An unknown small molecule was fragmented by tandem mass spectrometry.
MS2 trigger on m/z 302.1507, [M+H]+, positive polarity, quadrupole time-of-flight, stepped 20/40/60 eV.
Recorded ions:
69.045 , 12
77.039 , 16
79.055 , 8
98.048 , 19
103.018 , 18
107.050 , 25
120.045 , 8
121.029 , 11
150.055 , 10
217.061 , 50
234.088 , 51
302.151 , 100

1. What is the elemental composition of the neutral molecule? C16H19N3O3
2. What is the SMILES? Cc1noc(COc2ccc(C(=O)NC3CCCC3)cc2)n1
